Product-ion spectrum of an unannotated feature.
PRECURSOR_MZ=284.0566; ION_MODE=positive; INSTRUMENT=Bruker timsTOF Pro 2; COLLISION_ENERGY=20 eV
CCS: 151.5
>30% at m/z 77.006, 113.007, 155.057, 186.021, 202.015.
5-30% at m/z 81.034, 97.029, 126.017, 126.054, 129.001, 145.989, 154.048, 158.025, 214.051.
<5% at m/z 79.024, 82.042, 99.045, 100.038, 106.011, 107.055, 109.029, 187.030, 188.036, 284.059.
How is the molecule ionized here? [M+H]+
Which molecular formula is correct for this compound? C10H12F3NO3S
What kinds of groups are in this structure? amide; furan; trifluoromethyl
Compound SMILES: Cc1occc1S(=O)C(C)C(=O)NCC(F)(F)F
